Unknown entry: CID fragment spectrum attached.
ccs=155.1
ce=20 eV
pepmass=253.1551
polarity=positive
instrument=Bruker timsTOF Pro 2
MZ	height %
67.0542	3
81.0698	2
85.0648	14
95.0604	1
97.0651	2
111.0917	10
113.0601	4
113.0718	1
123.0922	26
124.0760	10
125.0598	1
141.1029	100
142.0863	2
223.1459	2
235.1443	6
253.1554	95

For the [M+H]+ case the neutral comes to 253.1551 - 1.0073 = 252.1478 Da.
There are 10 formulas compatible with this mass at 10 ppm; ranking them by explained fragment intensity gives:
C13H20N2O3 +1.7 ppm, 100%
C7H21N6O2P +5.8 ppm, 78%
C11H17FN6 -8.1 ppm, 23%
C8H21ClN6O +5.1 ppm, 11%
Checked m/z 223.1459 again - fits C12H19N2O2+ under C13H20N2O3, nothing fits under C7H21N6O2P.
Record: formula C13H20N2O3; mass accuracy +1.7 ppm; RDBE 5; chosen by fragment support.
The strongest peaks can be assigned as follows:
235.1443 C13H19N2O2+, loss of water (H2O)
141.1029 C7H13N2O+, loss of C6H8O2
123.0922 C7H11N2+, loss of C6H10O3
111.0917 C6H11N2+, loss of C7H10O3
85.0648 C5H9O+, loss of C8H12N2O2
The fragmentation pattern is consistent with C1CCC(Cc2noc(C3CCOCC3)n2)OC1, formula C13H20N2O3.
